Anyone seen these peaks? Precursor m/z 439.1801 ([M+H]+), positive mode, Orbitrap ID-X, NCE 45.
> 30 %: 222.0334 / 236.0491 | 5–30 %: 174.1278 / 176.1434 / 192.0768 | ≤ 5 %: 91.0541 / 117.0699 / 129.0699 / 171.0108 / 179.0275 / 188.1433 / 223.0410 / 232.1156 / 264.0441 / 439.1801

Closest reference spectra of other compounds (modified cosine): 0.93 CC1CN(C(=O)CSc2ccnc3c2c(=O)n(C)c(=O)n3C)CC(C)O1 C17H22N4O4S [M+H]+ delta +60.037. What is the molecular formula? C23H26N4O3S. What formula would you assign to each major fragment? 236.0491 C10H10N3O2S+, 222.0334 C9H8N3O2S+, 176.1434 C12H18N+. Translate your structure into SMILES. Cn1c(=O)c2c(SCC(=O)N3CCC(Cc4ccccc4)CC3)ccnc2n(C)c1=O.
